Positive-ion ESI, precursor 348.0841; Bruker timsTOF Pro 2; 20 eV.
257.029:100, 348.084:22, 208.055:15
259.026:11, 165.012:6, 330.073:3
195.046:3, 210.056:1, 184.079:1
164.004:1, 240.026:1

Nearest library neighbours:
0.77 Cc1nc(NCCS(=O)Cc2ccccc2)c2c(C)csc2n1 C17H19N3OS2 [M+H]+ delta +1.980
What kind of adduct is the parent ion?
[M+H]+
Which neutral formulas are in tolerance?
C16H17N3O2S2 (+1.7 ppm), C12H17N3O7S (-5.5 ppm), C9H20ClFN5O2PS (+5.9 ppm), C20H13NO5 (-7.3 ppm), C13H18ClF4NOS (+9.9 ppm); 95 CHNOPSFCl formulas within 10 ppm
Composition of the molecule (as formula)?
C16H17N3O2S2
Identify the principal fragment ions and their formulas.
257.029 C9H11N3O2S2+, 208.055 C9H10N3OS+, 165.012 C7H5N2OS+
Compound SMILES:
c1c(CC(=O)NCCS(=O)Cc2ccccc2)nc2sccn12
